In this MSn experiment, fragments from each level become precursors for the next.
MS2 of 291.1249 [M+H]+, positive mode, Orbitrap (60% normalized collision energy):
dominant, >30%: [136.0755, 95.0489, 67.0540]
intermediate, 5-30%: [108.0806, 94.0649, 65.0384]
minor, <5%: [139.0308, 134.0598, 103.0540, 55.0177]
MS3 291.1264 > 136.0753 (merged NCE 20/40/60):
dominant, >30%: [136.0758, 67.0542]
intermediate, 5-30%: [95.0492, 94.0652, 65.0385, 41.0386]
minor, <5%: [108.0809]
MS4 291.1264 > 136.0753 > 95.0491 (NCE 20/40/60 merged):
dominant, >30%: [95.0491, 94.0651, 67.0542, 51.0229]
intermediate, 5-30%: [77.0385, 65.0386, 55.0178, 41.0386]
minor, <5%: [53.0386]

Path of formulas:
C16H20ClN2O+ -(C8H10ClN)-> C8H10NO+ -(C2H3N)-> C6H7O+
From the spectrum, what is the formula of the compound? C16H19ClN2O. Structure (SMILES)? Cc1nc2c(o1)CCCC2NC(C)c1ccccc1Cl.
